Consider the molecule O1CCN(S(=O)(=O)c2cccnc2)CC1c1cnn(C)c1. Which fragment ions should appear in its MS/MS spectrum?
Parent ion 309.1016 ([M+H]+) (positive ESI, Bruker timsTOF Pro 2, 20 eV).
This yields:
strong (>30%): 309.1022 [C13H17N4O3S+] 167.1058
medium (5-30%): 227.0486 [C9H11N2O3S+] 185.0383 [C7H9N2O2S+] 166.0981 [C8H12N3O+] 164.0824 [C8H10N3O+] 125.0715 [C6H9N2O+] 83.0605 [C4H7N2+]
Collision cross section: 169.8
